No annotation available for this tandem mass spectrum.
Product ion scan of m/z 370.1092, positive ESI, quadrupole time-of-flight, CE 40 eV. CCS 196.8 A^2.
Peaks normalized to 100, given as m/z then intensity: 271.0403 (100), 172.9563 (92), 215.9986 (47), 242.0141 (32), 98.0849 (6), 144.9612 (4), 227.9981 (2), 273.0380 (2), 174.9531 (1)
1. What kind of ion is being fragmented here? [M+H]+
2. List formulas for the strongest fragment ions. 271.0403 C12H13Cl2N2O+; 242.0141 C11H10Cl2NO+; 215.9986 C9H8Cl2NO+; 172.9563 C7H3Cl2O+; 144.9612 C6H3Cl2+; 98.0849 C5H10N2+
3. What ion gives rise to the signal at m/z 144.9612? C6H3Cl2+
4. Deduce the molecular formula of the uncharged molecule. C17H21Cl2N3O2
5. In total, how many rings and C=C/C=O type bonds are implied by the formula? 8
6. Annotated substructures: amide, tertiary amine, benzene ring, piperazine, pyrrolidine, aryl chloride
7. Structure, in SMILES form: O=C(CN1CCN(C(=O)c2cc(Cl)cc(Cl)c2)CC1)N1CCCC1
